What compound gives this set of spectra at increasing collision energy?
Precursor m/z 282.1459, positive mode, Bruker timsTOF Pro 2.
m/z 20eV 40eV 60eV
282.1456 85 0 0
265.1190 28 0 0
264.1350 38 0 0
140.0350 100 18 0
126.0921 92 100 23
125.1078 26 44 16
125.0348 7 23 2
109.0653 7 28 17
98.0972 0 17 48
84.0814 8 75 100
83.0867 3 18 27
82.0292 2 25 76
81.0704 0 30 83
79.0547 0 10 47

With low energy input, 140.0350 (C6H6NO3+) is the prominent product ion; with high energy input, 84.0814 (C5H10N+) is.
- PRECURSOR_TYPE: [M+H]+
- What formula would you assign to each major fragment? 265.1190 C13H17N2O4+; 264.1350 C13H18N3O3+; 140.0350 C6H6NO3+; 126.0921 C7H12NO+; 125.1078 C7H13N2+; 125.0348 C5H5N2O2+; 109.0653 C7H9O+; 98.0972 C6H12N+
- Elemental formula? C13H19N3O4
- Putative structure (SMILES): COCc1nocc1C(=O)NC1CCC(=O)NC1(C)C
